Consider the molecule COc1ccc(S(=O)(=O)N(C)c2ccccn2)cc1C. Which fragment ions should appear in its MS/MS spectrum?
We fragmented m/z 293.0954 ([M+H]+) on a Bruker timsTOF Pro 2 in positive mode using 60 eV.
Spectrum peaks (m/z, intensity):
strong (>30%): 79.0432 80.0504 91.0553 107.0616
medium (5-30%): 77.0398 78.0351 105.0351 106.0422
Ion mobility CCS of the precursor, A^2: 164.7
